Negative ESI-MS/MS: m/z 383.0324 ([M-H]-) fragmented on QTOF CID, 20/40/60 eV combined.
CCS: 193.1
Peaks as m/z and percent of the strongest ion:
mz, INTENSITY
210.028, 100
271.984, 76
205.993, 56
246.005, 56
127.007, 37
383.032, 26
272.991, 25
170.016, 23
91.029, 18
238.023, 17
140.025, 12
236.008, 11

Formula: C16H9ClF4N4O
Groups: amide; benzene ring; pyridine; pyrazole; trifluoromethyl; aryl fluoride; aryl chloride
Smiles: O=C(Nc1ccc(F)cc1)c1cnn(-c2ncccc2Cl)c1C(F)(F)F
